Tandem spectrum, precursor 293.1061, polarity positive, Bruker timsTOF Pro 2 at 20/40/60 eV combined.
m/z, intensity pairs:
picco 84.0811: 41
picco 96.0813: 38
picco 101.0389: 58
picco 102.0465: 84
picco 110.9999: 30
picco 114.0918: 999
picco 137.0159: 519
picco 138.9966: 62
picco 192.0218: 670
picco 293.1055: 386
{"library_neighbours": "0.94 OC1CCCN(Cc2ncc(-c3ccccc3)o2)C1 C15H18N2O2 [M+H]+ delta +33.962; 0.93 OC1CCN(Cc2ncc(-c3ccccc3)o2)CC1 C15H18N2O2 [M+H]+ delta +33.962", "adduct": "[M+H]+", "formula": "C15H17ClN2O2", "fragments": "192.0218 C10H7ClNO+, 114.0918 C6H12NO+, 110.9999 C6H4Cl+, 96.0813 C6H10N+, 84.0811 C5H10N+", "rdbe": "8", "smiles": "OC1CCCN(Cc2ncc(-c3ccc(Cl)cc3)o2)C1"}
